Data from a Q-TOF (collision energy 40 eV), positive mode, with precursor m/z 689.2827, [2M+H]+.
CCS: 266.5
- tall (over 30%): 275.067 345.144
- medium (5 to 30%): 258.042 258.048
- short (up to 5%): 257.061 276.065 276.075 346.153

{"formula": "C18H20N2O5", "name": "5-({4-[(2-methylbutan-2-yl)carbamoyl]phenyl}carbamoyl)furan-2-carboxylic acid", "smiles": "CCC(C)(C)NC(=O)c1ccc(NC(=O)c2ccc(C(=O)O)o2)cc1"}
